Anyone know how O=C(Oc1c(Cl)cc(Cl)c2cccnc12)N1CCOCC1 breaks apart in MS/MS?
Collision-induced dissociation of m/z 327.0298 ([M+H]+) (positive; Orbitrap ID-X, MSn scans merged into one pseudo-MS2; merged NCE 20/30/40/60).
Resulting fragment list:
114.0548 100
70.0285 70
42.0338 30
239.9615 18
195.9713 8
161.0025 7
327.0302 7
213.9820 3
